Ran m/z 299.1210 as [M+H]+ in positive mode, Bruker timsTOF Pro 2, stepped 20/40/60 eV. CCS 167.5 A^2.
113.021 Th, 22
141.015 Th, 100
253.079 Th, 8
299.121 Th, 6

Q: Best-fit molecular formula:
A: C14H16F2N2O3
Q: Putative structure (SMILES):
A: C1CN(C(=O)OCC)CCN1C(=O)c1ccc(F)cc1F
